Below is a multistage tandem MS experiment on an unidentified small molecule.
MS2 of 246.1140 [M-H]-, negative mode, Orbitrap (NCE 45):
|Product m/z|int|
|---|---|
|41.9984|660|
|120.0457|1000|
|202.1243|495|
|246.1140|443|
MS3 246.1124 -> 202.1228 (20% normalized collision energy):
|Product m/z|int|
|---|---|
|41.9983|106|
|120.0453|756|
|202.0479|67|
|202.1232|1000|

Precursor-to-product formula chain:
C14H16NO3- -(CO2)-> C13H16NO-
Best-fit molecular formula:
C14H17NO3
Compound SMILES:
CC1(C(=O)O)CCN(C(=O)c2ccccc2)CC1
